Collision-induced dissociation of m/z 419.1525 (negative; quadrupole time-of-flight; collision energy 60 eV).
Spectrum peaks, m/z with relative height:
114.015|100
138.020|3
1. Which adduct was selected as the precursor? [M+HCOO]-
2. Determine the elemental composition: C19H20F2N4O2
3. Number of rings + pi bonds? 11
4. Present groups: urea; pyridine; piperidine; aryl fluoride
5. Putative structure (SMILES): CC(NC(=O)N1CC2CC(C1)c1cccc(=O)n1C2)c1c(F)cncc1F
